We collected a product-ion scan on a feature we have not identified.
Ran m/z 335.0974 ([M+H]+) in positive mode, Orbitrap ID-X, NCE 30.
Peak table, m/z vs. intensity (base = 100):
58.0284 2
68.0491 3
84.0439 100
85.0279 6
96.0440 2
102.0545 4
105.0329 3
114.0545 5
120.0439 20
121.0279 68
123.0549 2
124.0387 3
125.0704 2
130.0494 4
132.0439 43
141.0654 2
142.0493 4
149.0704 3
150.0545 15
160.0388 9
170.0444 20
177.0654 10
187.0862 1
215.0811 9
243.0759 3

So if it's [M+H]+, the molecule itself is 335.0974 - 1.0073 = 334.0901 Da.
The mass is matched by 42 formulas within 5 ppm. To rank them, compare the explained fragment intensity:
C14H14N4O6 -3.6 ppm, 100%
C9H15ClN8O4 -1.1 ppm, 97%
C13H17F2N2O4P +2.2 ppm, 97%
C12H16F2N4O3S -3.0 ppm, 97%
C12H13F3N4O4 +3.7 ppm, 97%
Coverage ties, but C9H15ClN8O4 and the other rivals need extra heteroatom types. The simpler C14H14N4O6 is right (-3.6 ppm; RDBE 10).
Annotated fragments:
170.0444 C7H8NO4+, loss of C7H7N3O2
142.0493 C6H8NO3+, loss of C8H7N3O3
130.0494 C5H8NO3+, loss of C9H7N3O3
114.0545 C5H8NO2+, loss of C9H7N3O4
102.0545 C4H8NO2+, loss of C10H7N3O4
85.0279 C4H5O2+, loss of C10H10N4O4
84.0439 C4H6NO+, loss of C10H9N3O5
68.0491 C4H6N+, loss of C10H9N3O6
Candidate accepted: O=C(O)CCC(NC(=O)Cn1nnc2ccccc2c1=O)C(=O)O, C14H14N4O6.
